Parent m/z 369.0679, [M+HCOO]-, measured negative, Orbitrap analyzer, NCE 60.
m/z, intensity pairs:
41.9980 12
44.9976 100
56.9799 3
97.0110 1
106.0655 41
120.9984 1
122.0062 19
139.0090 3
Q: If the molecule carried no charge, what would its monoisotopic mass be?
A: 324.0699
Q: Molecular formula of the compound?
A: C15H17ClN2O2S
Q: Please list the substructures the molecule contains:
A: methoxy, urea, benzene ring, thiophene, aryl chloride
Q: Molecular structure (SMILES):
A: COC(CNC(=O)Nc1ccccc1C)c1ccc(Cl)s1
